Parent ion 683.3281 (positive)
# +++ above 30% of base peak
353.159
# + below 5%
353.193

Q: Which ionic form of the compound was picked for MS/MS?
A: [2M+Na]+
Q: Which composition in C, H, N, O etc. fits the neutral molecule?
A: C17H22N4O3
Q: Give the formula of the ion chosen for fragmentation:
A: C34H44N8NaO6+
Q: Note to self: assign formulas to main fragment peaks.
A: 353.159 C17H22N4NaO3+
Q: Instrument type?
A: Bruker timsTOF Pro 2
Q: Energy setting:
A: 20 eV
Q: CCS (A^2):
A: 254.2
